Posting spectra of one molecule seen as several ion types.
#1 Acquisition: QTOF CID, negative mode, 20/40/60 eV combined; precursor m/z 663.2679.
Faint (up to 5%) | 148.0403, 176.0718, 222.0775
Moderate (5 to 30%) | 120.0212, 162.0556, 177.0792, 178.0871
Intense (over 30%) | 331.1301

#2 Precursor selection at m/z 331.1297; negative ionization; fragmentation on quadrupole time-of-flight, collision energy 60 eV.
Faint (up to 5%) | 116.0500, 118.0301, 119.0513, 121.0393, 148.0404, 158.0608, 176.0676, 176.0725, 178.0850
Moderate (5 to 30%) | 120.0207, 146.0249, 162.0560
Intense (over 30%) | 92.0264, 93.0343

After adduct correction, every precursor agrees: 332.1376 from 663.2679 as [2M-H]-, 332.1370 from 331.1297 as [M-H]-.
What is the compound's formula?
C17H20N2O5
Main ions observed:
from the [M-H]- precursor, 162.0560 C9H8NO2-, 146.0249 C8H4NO2-, 120.0207 C7H4O2-, 93.0343 C6H5O-, 92.0264 C6H4O-
Structure, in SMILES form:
CCC(NC(=O)c1ccc(OCc2c(C)noc2C)cc1)C(=O)O
